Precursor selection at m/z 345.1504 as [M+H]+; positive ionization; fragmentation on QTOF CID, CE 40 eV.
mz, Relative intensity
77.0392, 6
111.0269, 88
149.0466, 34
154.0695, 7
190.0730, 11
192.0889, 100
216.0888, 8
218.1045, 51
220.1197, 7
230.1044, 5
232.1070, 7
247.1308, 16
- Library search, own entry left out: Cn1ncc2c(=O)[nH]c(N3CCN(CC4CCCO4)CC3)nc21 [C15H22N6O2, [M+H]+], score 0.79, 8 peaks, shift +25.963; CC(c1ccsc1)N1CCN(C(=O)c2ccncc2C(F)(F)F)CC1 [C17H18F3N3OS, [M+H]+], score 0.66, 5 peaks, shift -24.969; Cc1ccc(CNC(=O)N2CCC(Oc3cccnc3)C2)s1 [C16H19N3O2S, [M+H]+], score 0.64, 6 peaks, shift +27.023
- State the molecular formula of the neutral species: C16H20N6OS
- Parent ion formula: C16H21N6OS+
- Peak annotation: 218.1045 C10H12N5O+; 192.0889 C8H10N5O+; 111.0269 C6H7S+
- How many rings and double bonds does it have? 10
- Structural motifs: tertiary amine, piperazine, thiophene, pyrazole, pyrimidine
- Proposed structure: N1(c2nc3c(cnn3C)c(=O)[nH]2)CCN(CCc2cccs2)CC1
